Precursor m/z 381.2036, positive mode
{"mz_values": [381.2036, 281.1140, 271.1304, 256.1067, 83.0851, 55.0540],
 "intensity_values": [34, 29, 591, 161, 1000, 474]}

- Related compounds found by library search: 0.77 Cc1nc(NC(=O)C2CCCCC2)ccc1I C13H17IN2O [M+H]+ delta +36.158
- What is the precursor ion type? [M+H]+
- Candidate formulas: C20H24N6O2 (+0.7 ppm), C20H32N2OS2 (+1.9 ppm), C14H30Cl2N8 (-1.9 ppm), C19H28F4O3 (-3.0 ppm); 34 CHNOPSFCl formulas within 5 ppm
- What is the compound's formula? C20H24N6O2
- Peak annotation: 271.1304 C13H15N6O+, 83.0851 C6H11+, 55.0540 C4H7+
- Translate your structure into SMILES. COc1ccc(Nc2ncnc3c2cnn3C)cc1NC(=O)C1CCCCC1
- Instrument: Orbitrap ID-X
- Energy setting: 45% (normalized)
